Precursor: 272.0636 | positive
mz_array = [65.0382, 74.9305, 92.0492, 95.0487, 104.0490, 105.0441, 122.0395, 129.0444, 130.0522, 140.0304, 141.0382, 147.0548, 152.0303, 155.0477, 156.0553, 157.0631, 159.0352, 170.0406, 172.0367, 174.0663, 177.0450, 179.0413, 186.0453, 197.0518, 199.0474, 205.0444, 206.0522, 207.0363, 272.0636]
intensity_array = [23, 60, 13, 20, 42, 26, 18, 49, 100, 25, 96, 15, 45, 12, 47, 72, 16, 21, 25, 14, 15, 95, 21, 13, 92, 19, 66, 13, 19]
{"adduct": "[M+H]+", "neutral_mass": "271.0569", "formula": "C11H8F3N3O2", "fragments": "206.0522 C10H6F2N3+; 205.0444 C10H5F2N3+; 186.0453 C10H5FN3+; 174.0663 C9H8N3O+; 157.0631 C9H7N3+; 156.0553 C9H6N3+; 155.0477 C9H5N3+", "groups": "carboxylic acid; pyrazole; pyrimidine; trifluoromethyl", "smiles": "O=C(O)c1cc2nc(C3CC3)cc(C(F)(F)F)n2n1", "instrument": "Orbitrap ID-X", "collision_energy": "NCE 60"}
